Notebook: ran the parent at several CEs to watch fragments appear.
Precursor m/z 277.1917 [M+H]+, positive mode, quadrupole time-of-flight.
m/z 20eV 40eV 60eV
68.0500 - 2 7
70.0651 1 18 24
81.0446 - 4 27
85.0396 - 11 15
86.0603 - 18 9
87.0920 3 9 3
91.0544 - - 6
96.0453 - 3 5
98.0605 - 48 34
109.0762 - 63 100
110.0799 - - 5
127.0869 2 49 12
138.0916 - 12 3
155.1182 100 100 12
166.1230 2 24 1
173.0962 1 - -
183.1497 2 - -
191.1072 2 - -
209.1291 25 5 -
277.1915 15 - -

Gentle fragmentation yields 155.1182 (C8H15N2O+) as the main ion, while stronger fragmentation makes 109.0762 (C6H9N2+) the main ion.
- Assigned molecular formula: C16H24N2O2
- SMILES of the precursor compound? Cc1ccc(OCCCC(=O)N2CCC(N)C2)cc1C
